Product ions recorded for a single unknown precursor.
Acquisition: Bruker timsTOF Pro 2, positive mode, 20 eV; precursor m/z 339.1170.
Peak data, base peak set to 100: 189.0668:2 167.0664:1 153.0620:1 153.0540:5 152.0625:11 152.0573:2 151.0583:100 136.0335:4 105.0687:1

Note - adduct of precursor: [M+H]+. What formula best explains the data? C19H18N2O2S. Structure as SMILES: CSCC(NC(=O)c1cc2ccccc2c(=O)[nH]1)c1ccccc1. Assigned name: N-[2-(methylsulfanyl)-1-phenylethyl]-1-oxo-1,2-dihydroisoquinoline-3-carboxamide.
